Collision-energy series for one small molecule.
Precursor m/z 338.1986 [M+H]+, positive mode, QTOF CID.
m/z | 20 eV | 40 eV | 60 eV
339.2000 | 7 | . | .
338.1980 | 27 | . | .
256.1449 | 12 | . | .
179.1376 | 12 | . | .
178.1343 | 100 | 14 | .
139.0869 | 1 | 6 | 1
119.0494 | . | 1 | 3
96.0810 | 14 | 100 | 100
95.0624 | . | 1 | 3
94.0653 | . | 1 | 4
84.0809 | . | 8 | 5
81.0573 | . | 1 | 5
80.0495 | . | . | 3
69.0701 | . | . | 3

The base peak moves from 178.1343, C10H16N3+, at the lowest energy to 96.0810, C6H10N+, at the highest.
1. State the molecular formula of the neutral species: C19H23N5O
2. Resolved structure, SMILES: Cc1ccc(-c2nnc(CN3CCCC3Cn3cc(C)cn3)o2)cc1
